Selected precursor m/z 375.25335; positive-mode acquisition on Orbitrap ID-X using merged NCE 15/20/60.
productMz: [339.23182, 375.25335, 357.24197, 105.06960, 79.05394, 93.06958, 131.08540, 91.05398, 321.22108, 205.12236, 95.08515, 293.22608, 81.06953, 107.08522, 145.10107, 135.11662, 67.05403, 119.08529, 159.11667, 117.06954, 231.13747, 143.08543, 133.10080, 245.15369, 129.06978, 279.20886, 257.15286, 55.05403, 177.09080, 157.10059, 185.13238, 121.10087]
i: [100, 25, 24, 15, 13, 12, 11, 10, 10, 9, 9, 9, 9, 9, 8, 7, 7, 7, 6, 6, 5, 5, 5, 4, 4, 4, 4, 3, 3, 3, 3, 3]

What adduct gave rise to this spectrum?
[M+H]+
Q: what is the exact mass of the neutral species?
374.2457
From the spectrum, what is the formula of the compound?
C23H34O4
Report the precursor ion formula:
C23H35O4+
Top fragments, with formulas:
357.24197 C23H33O3+, 339.23182 C23H31O2+, 105.06960 C8H9+, 93.06958 C7H9+, 79.05394 C6H7+
Which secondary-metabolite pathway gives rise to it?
Terpenoids > Steroids
Q: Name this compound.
Uzarigenin
Resolved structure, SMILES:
CC12CCC(O)CC1CCC1C2CCC2(C)C(C3=CC(=O)OC3)CCC12O
Known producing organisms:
Asclepias curassavica, Calotropis procera, Nerium oleander, Digitalis lanata and 20 more
